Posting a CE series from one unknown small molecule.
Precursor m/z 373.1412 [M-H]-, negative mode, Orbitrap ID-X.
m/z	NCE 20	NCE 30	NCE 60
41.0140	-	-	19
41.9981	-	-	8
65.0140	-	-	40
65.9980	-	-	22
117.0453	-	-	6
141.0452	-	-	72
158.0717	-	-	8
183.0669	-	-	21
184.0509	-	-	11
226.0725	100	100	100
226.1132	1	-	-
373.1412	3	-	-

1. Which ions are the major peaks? 226.0725 C11H8N5O-, 183.0669 C10H7N4-, 65.9980 C3NO-, 65.0140 C3HN2-
2. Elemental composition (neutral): C20H18N6O2
3. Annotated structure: NC(=O)CC(Nc1nc2c(cnn2-c2ccccc2)c(=O)[nH]1)c1ccccc1
